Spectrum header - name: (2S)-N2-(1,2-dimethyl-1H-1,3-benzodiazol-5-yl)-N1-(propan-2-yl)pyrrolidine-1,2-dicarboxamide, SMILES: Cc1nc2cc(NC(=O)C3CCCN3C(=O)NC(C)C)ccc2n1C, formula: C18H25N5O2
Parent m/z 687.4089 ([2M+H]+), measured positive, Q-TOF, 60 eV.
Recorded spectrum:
SMALL | 344.208
MEDIUM | 70.065 155.119
LARGE | 162.103 259.156
CCS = 263.8
